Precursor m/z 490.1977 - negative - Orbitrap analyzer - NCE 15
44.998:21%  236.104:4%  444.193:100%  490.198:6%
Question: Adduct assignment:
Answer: [M+HCOO]-
Question: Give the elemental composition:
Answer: C26H27N3O4
Question: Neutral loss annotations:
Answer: CH2O2 (formic acid from the adduct) to 444.193
Question: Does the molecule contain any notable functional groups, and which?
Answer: amide; lactam; methoxy; benzene ring; pyridine
Question: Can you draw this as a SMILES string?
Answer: COc1cn2c(cc1=O)C(=O)N(CCNC(=O)CC(c1ccccc1)c1ccccc1)CC2
